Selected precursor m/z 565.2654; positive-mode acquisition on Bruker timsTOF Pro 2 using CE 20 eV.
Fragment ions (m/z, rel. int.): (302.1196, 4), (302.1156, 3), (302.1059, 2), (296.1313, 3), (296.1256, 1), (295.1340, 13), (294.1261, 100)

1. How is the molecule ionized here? [2M+Na]+
2. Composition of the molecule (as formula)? C14H19F2NO2
